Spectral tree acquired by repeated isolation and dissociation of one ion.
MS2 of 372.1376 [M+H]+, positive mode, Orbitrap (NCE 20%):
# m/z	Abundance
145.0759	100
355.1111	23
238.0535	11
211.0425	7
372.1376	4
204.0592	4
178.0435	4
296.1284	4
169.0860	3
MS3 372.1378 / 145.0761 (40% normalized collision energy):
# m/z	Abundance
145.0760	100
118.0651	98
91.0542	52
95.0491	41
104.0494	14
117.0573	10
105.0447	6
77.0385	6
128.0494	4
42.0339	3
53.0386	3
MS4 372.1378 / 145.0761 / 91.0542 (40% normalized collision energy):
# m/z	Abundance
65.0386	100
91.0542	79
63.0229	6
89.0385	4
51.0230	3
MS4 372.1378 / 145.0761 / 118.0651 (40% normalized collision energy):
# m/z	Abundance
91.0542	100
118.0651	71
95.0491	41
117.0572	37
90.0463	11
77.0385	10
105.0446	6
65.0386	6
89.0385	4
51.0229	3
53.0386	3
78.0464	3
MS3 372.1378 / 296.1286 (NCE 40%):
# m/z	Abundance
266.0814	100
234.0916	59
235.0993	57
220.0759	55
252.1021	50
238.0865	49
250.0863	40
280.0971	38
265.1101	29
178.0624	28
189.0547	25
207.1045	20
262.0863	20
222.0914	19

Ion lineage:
C19H22N3O3S+, minus C10H13NO3S gives C9H9N2+, minus C2H2N2 gives C7H7+
C19H22N3O3S+, minus C10H13NO3S gives C9H9N2+, minus CHN gives C8H8N+
C19H22N3O3S+, minus CH4N2S gives C18H18NO3+
Determine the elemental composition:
C19H21N3O3S
Structure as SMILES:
COc1cc(C2CC(c3ccccc3)=NN2C(N)=S)cc(OC)c1OC
